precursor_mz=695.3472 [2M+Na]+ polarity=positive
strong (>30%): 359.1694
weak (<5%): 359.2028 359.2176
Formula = C16H24N4O4
Fragments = 359.1694 C16H24N4NaO4+
Instrument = Bruker timsTOF Pro 2
Collision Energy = 20 eV
Ccs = 249.8
